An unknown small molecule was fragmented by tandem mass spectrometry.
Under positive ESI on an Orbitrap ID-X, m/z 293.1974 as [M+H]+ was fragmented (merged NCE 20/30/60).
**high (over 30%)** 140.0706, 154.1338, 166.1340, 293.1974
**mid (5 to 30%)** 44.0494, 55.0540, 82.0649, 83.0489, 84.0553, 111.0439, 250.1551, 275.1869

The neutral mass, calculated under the [M+H]+ assumption, is 293.1974 - 1.0073 = 292.1901 Da.
Within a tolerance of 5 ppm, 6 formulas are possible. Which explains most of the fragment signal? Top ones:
C15H24N4O2 +0.7 ppm, 100%
C8H24N10S -1.7 ppm, 54%
C12H25FN4O3 -3.2 ppm, 59%
In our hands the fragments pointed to C15H24N4O2: +0.7 ppm, RDBE 6.
Diagnostic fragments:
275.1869 C15H23N4O+, loss of water (H2O)
166.1340 C9H16N3+, loss of C6H9NO2
154.1338 C8H16N3+, loss of C7H9NO2
140.0706 C7H10NO2+, loss of C8H15N3
111.0439 C6H7O2+, loss of C9H18N4
84.0553 C3H6N3+, loss of C12H19NO2
83.0489 C5H7O+, loss of C10H18N4O
55.0540 C4H7+, loss of C11H18N4O2
44.0494 C2H6N+, loss of C13H19N3O2
Product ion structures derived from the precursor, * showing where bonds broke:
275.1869 *CC1CNCC1(C*)C(=O)Nc1ccn(CCC(C)C)n1
154.1338 *Nc1ccn(CCC(C)C)n1
140.0706 *C(=O)C12CNCC1COC2
84.0553 *Nc1ccn(*)n1
Everything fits CC(C)CCn1ccc(NC(=O)C23CNCC2COC3)n1, a C15H24N4O2 molecule.
Closely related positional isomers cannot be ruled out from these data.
